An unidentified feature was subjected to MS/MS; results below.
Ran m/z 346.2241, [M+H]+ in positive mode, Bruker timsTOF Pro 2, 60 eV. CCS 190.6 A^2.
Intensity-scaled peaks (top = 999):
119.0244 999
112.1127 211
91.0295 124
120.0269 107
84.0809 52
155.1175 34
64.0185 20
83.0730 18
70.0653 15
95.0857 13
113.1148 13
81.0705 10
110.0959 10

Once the [M+H]+ adduct is accounted for, M = 346.2241 - 1.0073 = 345.2168 Da.
There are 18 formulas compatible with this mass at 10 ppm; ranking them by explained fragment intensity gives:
C18H27N5O2 +1.0 ppm, 93%
C13H30F3N5S -1.7 ppm, 86%
C13H28ClN9 +3.5 ppm, 85%
C16H26F3N5 +8.1 ppm, 31%
C18H27N5O2 was retained as the molecular formula: +1.0 ppm, RDBE 8, best fragment agreement.
MS2 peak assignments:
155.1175 C8H15N2O+, loss of C10H13N3O
119.0244 C6H3N2O+, loss of C12H25N3O
112.1127 C7H14N+, loss of C11H14N4O2
91.0295 C5H3N2+, loss of C13H25N3O2
84.0809 C5H10N+, loss of C13H18N4O2; tetrahydropyridinium (piperidine type)
Hence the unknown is CC(NC(=O)NC(C)(C)C)C1CCCN(C(=O)c2c[nH]c(C#N)c2)C1, corresponding to C18H27N5O2.
